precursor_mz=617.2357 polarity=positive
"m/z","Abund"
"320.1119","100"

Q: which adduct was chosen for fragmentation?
[2M+Na]+
Neutral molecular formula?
C15H15N5O2
Elemental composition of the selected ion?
C30H30N10NaO4+
Which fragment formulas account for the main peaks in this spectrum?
320.1119 C15H15N5NaO2+
MS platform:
Bruker timsTOF Pro 2
Which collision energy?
stepped 20/40/60 eV
CCS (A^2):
240.4
